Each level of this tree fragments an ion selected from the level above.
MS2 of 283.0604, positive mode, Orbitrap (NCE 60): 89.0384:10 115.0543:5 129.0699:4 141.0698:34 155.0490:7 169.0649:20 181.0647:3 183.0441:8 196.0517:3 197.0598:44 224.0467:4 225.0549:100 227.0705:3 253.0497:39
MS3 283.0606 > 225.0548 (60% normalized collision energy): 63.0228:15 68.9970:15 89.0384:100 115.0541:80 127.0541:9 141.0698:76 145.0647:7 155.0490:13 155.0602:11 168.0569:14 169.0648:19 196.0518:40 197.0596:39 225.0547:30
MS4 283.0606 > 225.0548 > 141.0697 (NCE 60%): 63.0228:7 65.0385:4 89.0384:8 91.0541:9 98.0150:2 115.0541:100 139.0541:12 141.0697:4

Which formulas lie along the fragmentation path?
C16H11O5+ -(C2H2O2)-> C14H9O3+
ADDUCT: [M+H]+
FORMULA: C16H10O5
SMILES: O=c1c(-c2ccc3c(c2)OCO3)coc2cc(O)ccc12
NAME: Pseudobaptigenin
REPORTED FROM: Trifolium pratense, Spatholobus suberectus and others
